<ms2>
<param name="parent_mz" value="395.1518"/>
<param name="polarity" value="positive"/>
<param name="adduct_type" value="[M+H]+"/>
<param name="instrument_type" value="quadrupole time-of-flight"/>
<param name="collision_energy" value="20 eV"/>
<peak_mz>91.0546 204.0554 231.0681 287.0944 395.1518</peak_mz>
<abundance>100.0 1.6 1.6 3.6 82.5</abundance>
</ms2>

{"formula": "C21H19FN4O3", "name": "5-[3-(benzyloxy)-2-hydroxypropyl]-1-(4-fluorophenyl)-1H,4H,5H-pyrazolo[3,4-d]pyrimidin-4-one", "smiles": "O=c1c2cnn(-c3ccc(F)cc3)c2ncn1CC(O)COCc1ccccc1"}
